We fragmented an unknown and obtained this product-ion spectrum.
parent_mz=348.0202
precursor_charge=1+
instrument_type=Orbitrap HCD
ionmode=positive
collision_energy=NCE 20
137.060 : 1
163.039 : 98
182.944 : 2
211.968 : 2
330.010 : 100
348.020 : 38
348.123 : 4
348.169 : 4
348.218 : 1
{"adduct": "[M+H]+", "neutral_losses": "H2O (water) to 330.010", "formula": "C15H10ClN3O3S", "smiles": "O=C(Nc1c(Cl)ccc2nsnc12)c1ccc2c(c1)OCCO2"}
